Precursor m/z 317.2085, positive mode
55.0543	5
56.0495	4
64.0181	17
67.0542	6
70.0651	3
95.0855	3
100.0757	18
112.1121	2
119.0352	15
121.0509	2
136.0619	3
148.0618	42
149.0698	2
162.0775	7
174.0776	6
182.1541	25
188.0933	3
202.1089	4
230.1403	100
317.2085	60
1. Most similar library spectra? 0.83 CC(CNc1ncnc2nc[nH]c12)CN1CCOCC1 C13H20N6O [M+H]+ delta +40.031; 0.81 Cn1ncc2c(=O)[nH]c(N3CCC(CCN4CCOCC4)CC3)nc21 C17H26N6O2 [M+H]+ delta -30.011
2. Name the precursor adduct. [M+H]+
3. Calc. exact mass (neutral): 316.2012
4. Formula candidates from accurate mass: C16H24N6O (+0.2 ppm), C13H25FN6O2 (-3.4 ppm), C11H24F4N6 (+4.3 ppm); 9 CHNOPSFCl formulas within 5 ppm
5. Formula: C16H24N6O
6. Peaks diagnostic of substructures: 100.0757 = methylene-morpholinium
7. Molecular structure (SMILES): c1nc(N2CCC(CCN3CCOCC3)CC2)c2cn[nH]c2n1
8. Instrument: Orbitrap ID-X, MSn scans merged into one pseudo-MS2
9. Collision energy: merged NCE 20/40/45/60
